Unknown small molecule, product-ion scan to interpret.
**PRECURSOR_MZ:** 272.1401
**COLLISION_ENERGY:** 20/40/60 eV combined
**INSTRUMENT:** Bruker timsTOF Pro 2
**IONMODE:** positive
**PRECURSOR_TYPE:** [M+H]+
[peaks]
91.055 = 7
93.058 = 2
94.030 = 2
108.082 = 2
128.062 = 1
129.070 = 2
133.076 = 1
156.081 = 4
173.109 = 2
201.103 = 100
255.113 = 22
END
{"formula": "C15H17N3O2", "smiles": "Cc1ccc(-c2nn(CCC(N)=O)c(=O)cc2C)cc1", "name": "3-[4-methyl-3-(4-methylphenyl)-6-oxo-1,6-dihydropyridazin-1-yl]propanamide"}
